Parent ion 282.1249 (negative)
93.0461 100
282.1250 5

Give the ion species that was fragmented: [M-H]-. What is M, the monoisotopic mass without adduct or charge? 283.1321. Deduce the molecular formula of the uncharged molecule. C16H17N3O2. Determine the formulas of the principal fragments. 93.0461 C5H5N2-. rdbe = 10. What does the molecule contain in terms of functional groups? urea; benzene ring; pyridine. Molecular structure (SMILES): O=C(Nc1cccnc1)NC1CCOC1c1ccccc1. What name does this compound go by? 3-(2-phenyloxolan-3-yl)-1-(pyridin-3-yl)urea. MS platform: Bruker timsTOF Pro 2. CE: 20 eV. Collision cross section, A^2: 170.7.
